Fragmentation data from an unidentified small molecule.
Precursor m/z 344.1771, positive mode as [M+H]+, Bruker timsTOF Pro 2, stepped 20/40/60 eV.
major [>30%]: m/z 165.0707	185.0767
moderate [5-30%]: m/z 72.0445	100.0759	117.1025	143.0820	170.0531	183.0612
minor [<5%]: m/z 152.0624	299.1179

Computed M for [M+H]+: 344.1771 - 1.0073 = 343.1698
Entry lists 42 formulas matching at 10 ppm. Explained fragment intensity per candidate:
C10H24F2N7O2P +0.3 ppm, 97%
C19H22FN3O2 +0.6 ppm, 99%
C12H30N3O4PS +1.0 ppm, 73%
C12H19F2N9O +5.1 ppm, 96%
C15H18FN9 +8.5 ppm, 75%
Most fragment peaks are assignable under C19H22FN3O2, so it is kept (+0.6 ppm, RDBE 10).
Major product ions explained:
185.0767 C13H10F+, loss of C6H13N3O2
183.0612 C13H8F+, loss of C6H15N3O2
143.0820 C6H11N2O2+, loss of C13H12FN
117.1025 C5H13N2O+, loss of C14H10FNO
100.0759 C5H10NO+, loss of C14H13FN2O
72.0445 C3H6NO+, loss of C16H17FN2O
The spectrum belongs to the C19H22FN3O2 compound c1cc(F)cc(C(NC(=O)NCCC(=O)N(C)C)c2ccccc2)c1.
